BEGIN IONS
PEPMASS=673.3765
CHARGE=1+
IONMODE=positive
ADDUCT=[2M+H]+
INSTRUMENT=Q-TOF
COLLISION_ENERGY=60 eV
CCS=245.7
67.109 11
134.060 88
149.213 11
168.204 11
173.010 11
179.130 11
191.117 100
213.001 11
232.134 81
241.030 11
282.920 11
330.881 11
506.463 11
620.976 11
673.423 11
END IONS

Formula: C21H24N2O2
Smiles: CC(CC(=O)N(Cc1cccc(C(N)=O)c1)C1CC1)c1ccccc1
